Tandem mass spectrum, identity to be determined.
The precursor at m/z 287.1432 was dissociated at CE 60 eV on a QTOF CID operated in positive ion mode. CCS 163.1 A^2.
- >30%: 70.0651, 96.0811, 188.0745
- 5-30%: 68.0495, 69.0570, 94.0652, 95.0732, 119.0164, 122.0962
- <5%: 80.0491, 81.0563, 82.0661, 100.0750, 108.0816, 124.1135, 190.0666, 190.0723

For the [M+H]+ case the neutral comes to 287.1432 - 1.0073 = 286.1359 Da.
27 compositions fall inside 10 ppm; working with C13H22N2O3S (+2.8 ppm; RDBE 4).
Assign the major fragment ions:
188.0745 C8H14NO2S+, loss of C5H9NO
122.0962 C8H12N+, loss of C5H11NO3S
119.0164 C4H7O2S+, loss of C9H16N2O
96.0811 C6H10N+, loss of C7H13NO3S
95.0732 C6H9N+, loss of C7H14NO3S
94.0652 C6H8N+, loss of C7H15NO3S
70.0651 C4H8N+, loss of C9H15NO3S; pyrrolinium (proline/pyrrolidine immonium)
69.0570 C4H7N+, loss of C9H16NO3S
68.0495 C4H6N+, loss of C9H17NO3S
Likely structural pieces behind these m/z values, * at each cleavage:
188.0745 *C1CCCN1C1CCS(=O)(=O)C1
119.0164 *C1CCS(=O)(=O)C1
70.0651 *N1CCCC1
69.0570 *N1CCCC1
In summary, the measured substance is C1(C(=O)N2CCCC2)CCCN1C1CCS(=O)(=O)C1, of composition C13H22N2O3S.
